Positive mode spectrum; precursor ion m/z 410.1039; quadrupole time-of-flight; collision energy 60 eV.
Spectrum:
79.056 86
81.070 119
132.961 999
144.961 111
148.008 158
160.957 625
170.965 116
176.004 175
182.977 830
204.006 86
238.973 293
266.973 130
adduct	[M+H]+
formula	C19H21Cl2N3O3
smiles	CC1(CCCO)CCCN1C(=O)c1ccc(Oc2cccc(Cl)c2Cl)nn1
name	3-{1-[6-(2,3-dichlorophenoxy)pyridazine-3-carbonyl]-2-methylpyrrolidin-2-yl}propan-1-ol
